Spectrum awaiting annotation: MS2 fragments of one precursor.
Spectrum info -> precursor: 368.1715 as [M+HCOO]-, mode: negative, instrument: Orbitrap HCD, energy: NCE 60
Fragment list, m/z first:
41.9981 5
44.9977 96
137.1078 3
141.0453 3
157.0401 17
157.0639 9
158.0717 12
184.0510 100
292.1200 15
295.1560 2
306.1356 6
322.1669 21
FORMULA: C18H21N5O
SMILES: Cn1cc(C(=O)Nc2cccc(-c3cn[nH]c3)c2)c(C(C)(C)C)n1
